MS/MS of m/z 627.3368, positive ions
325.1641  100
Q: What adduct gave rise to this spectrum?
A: [2M+Na]+
Q: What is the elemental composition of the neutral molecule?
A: C16H22N4O2
Q: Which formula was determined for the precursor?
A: C32H44N8NaO4+
Q: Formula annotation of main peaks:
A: 325.1641 C16H22N4NaO2+
Q: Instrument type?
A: Bruker timsTOF Pro 2
Q: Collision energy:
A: 20 eV
Q: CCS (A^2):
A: 239.9
